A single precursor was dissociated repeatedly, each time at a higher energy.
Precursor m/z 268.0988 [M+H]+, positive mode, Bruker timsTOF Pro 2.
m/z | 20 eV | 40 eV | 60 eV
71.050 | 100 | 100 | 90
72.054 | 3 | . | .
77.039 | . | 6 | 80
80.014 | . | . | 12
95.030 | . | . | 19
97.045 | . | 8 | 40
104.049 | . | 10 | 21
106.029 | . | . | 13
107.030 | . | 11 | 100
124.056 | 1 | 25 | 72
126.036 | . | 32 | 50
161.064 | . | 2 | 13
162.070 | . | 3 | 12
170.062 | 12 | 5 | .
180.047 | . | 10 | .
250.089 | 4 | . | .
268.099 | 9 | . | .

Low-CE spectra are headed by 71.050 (C4H7O+); high-CE spectra are headed by 107.030 (C7H4F+).
Fragments	180.047 C9H7FNO2+; 170.062 C8H9FNO2+; 161.064 C10H8FN+; 124.056 C7H7FN+; 107.030 C7H4F+; 104.049 C7H6N+; 97.045 C6H6F+; 95.030 C6H4F+
Formula	C13H14FNO4
Smiles	O=C(O)Cc1ccc(NC(=O)C2CCCO2)cc1F
